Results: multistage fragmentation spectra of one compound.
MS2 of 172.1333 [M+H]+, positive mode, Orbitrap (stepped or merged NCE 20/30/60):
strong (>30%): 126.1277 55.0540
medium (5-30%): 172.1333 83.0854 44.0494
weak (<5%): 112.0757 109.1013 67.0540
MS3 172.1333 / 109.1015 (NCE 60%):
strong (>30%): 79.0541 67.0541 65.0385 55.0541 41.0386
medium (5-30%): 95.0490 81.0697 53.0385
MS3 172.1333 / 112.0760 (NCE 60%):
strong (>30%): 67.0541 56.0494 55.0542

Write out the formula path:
C9H18NO2+, minus CH5NO2 gives C8H13+
C9H18NO2+, minus C3H8O gives C6H10NO+
formula: C9H17NO2
class: Organic acids and derivatives / Carboxylic acids and derivatives
smiles: NC(CC1CCCCC1)C(=O)O
